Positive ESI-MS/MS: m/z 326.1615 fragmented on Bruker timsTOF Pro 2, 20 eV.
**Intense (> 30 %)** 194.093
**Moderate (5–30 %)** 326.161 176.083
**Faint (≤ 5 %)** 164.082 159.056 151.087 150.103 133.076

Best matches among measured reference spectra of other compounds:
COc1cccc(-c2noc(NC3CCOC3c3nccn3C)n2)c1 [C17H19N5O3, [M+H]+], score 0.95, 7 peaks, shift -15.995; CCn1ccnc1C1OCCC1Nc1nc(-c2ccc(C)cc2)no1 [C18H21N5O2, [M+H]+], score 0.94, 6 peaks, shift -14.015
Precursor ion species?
[M+H]+
Formula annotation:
C17H19N5O2
SMILES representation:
Cc1ccc(-c2noc(NC3CCOC3c3nccn3C)n2)cc1
